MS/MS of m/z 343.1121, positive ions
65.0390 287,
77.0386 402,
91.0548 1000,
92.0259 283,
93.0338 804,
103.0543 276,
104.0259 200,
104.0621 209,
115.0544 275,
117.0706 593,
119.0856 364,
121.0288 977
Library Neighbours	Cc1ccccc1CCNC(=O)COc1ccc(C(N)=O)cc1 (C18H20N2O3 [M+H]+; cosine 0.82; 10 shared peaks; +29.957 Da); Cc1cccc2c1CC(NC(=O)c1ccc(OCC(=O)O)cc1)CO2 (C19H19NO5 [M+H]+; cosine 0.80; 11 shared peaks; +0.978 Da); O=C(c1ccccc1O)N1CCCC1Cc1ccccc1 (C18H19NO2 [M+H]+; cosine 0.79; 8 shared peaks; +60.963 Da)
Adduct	[M+H]+
Neutral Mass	342.1038
Candidate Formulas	C10H17ClF6N4 (+0.7 ppm), C18H18N2O3S (+3.0 ppm), C11H15FN8O2S (+7.5 ppm), C15H19F5OS (-8.3 ppm), C15H20Cl2N4O (+10.0 ppm); 90 CHNOPSFCl formulas within 10 ppm
Formula	C18H18N2O3S
Diagnostic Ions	91.0548 = benzyl/tropylium, 77.0386 = phenyl
Smiles	CCc1ccccc1Cc1noc(-c2ccc(S(C)(=O)=O)cc2)n1
Instrument	Bruker timsTOF Pro 2
Collision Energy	60 eV
Ccs	186.0
